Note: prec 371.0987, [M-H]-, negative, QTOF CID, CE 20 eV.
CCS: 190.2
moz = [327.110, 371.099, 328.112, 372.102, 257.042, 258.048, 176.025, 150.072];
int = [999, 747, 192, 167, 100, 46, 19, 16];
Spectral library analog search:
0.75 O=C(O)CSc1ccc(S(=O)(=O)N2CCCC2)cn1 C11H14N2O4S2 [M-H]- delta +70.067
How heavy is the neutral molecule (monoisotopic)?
372.1056
Give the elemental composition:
C18H17FN4O2S
Which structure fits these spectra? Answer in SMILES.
O=C(O)c1cc(F)ccc1CN1CCN(c2ncnc3sccc23)CC1
